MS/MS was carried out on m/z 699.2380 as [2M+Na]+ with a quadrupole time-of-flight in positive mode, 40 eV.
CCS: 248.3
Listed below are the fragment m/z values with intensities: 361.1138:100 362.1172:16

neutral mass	338.1242
formula	C17H17F3N2O2
precursor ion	C34H34F6N4NaO4+
rdbe	9
